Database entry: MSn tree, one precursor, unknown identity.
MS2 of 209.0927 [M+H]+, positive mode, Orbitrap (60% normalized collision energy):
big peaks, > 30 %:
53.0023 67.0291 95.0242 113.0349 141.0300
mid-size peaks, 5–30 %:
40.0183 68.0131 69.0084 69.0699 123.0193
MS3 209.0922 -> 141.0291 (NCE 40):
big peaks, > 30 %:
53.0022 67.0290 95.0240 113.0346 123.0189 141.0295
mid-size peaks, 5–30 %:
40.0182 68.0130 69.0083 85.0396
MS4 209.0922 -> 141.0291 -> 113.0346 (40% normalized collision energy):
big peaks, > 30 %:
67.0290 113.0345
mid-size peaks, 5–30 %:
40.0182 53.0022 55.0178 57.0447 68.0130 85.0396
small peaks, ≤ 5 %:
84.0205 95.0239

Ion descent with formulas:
C10H13N2O3+ -(C5H8)-> C5H5N2O3+ -(CO)-> C4H5N2O2+
Q: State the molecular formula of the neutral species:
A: C10H12N2O3
Q: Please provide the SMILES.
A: c1(OC2CCCC2)ccc(C(=O)O)nn1
Q: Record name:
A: 6-(Cyclopentyloxy)pyridazine-3-carboxylic acid
